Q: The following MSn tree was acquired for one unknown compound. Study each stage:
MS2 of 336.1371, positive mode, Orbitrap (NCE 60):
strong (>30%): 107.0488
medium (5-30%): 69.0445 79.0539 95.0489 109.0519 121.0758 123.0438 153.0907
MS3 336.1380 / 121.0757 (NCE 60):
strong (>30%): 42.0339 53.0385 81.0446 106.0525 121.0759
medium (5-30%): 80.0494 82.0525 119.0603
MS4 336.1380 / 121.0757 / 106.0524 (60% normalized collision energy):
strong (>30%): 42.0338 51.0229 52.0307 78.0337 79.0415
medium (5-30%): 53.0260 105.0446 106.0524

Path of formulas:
C16H22N3O3S+, minus C9H13NO3S gives C7H9N2+, minus CH3 gives C6H6N2+
Adduct	[M+H]+
Formula	C16H21N3O3S
Smiles	CCOc1ccc(S(=O)(=O)N2CCCC2c2ncc[nH]2)c(C)c1
